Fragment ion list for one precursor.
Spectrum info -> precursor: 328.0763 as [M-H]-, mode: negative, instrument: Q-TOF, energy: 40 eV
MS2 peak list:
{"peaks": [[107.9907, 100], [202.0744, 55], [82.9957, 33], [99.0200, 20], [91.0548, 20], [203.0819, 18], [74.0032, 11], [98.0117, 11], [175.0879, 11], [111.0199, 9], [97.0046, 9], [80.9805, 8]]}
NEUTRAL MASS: 329.0834
PRECURSOR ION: C16H14N3O3S-
FRAGMENTS: 111.0199 C4H3N2O2-, 99.0200 C3H3N2O2-, 98.0117 C3H2N2O2-, 91.0548 C7H7-, 82.9957 C4H3S-
FORMULA: C16H15N3O3S
RDBE: 11
GROUPS: amide; benzene ring; thiophene
SMILES: c1cccc(CCNC(=O)Cn2nc(-c3cccs3)oc2=O)c1
